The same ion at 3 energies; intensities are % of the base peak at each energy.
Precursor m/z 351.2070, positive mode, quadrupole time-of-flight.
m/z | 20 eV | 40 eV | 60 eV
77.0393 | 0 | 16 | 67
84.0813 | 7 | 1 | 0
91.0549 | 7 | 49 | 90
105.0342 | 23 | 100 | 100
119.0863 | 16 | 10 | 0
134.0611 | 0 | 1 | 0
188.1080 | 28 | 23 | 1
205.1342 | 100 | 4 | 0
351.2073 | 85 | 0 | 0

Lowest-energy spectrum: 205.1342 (C12H17N2O+) on top. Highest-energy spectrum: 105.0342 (C7H5O+) on top.
Question: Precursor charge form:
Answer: [M+H]+
Question: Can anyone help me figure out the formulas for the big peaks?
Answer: 205.1342 C12H17N2O+; 188.1080 C12H14NO+; 119.0863 C9H11+; 105.0342 C7H5O+; 91.0549 C7H7+; 77.0393 C6H5+
Question: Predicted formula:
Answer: C22H26N2O2
Question: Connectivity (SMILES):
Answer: CCC(C(=O)NC1CCN(C(=O)c2ccccc2)CC1)c1ccccc1
Question: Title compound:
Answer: N-(1-benzoylpiperidin-4-yl)-2-phenylbutanamide
